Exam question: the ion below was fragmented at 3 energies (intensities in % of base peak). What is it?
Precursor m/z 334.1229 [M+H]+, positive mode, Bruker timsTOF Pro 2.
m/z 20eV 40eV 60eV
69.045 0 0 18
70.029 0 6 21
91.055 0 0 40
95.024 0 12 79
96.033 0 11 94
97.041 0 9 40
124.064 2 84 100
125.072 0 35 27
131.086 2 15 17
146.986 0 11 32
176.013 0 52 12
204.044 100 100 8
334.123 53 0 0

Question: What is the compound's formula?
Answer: C16H19N3O3S
Question: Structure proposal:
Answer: O=S(=O)(NC1CCCc2ccccc21)c1cnn2c1OCCC2
